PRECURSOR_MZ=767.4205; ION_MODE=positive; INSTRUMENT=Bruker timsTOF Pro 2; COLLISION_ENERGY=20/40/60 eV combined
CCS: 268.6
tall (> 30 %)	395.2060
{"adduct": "[2M+Na]+", "formula": "C20H28N4O3"}
